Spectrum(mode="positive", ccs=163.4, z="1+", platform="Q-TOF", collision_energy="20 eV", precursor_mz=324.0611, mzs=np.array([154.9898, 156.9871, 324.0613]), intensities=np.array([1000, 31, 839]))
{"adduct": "[M+H]+", "formula": "C13H13ClF3NO3", "smiles": "O=C(c1cc(O)ccc1Cl)N1CCCC(O)(C(F)(F)F)C1", "name": "1-(2-chloro-5-hydroxybenzoyl)-3-(trifluoromethyl)piperidin-3-ol"}
